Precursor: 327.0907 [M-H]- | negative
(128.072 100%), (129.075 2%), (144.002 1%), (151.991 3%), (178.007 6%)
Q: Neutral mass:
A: 328.0990
Q: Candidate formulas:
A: C15H18ClFN2O3 (-3.1 ppm), C17H22Cl2O2 (-5.2 ppm), C13H19F3O4S (+7.2 ppm), C13H17FN4O3S (-7.8 ppm); 70 CHNOPSFCl formulas within 10 ppm
Q: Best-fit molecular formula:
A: C15H18ClFN2O3
Q: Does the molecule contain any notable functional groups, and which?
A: carboxylic acid; amide; tertiary amine; benzene ring; pyrrolidine; aryl fluoride; aryl chloride
Q: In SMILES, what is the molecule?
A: CC1(C(=O)O)CCCN1CCC(=O)Nc1ccc(Cl)cc1F
Q: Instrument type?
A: Bruker timsTOF Pro 2
Q: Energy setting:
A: 40 eV
Q: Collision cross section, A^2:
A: 174.2
